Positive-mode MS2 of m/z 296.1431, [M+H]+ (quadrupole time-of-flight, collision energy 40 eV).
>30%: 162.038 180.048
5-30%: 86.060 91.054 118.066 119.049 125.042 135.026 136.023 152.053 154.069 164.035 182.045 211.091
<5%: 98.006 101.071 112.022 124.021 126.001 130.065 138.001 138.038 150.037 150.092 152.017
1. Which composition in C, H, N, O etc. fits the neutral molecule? C14H21N3O2S
2. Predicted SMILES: CC(CC(N)=O)N(C)C(=O)c1scnc1C1CCCC1
